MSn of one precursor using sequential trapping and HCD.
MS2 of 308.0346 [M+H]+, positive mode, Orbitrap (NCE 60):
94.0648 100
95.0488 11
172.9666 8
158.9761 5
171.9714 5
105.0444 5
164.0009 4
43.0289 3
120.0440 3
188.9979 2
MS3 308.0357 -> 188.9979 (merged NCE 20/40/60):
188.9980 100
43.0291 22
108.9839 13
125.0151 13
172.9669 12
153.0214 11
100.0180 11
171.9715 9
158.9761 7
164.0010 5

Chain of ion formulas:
C14H12Cl2N3O+ -(C7H5NO)-> C7H7Cl2N2+
1. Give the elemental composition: C14H11Cl2N3O
2. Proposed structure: c1ccc(C=NNC(=O)Nc2ccccc2)c(Cl)c1Cl
